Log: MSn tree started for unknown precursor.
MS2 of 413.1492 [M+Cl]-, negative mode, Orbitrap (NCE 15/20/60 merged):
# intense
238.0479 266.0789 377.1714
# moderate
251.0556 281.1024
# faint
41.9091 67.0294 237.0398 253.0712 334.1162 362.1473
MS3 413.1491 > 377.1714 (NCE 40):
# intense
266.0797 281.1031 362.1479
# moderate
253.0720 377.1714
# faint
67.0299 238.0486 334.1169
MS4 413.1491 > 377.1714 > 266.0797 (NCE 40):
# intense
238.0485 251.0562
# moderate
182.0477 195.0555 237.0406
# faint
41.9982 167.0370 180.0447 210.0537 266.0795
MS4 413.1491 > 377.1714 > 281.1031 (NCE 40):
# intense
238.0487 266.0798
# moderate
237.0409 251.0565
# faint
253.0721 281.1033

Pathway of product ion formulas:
C20H22ClN6O2- -(ClH)-> C20H21N6O2- -(C6H11N2)-> C14H10N4O2-
C20H22ClN6O2- -(ClH)-> C20H21N6O2- -(C5H8N2)-> C15H13N4O2-
- Molecular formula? C20H22N6O2
- Which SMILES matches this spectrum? CCn1nccc1C(=O)Nc1cc(-c2cc3c(OC)cccc3n2CC)[nH]n1
